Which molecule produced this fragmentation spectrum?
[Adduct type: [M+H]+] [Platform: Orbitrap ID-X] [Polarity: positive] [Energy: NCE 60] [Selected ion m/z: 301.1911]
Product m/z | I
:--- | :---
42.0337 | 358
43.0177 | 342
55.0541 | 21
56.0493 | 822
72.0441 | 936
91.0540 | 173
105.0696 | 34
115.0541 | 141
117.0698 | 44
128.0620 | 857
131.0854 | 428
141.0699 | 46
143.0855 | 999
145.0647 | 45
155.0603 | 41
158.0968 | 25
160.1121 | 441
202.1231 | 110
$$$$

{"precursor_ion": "C18H25N2O2+", "fragments": "160.1121 C11H14N+, 143.0855 C11H11+, 131.0854 C10H11+, 128.0620 C10H8+, 72.0441 C3H6NO+, 56.0493 C3H6N+, 43.0177 C2H3O+, 42.0337 C2H4N+", "formula": "C18H24N2O2", "groups": "amide; benzene ring; piperidine", "smiles": "CC(=O)N1CCC(C(=O)NC2CCC2)(c2ccccc2)CC1"}
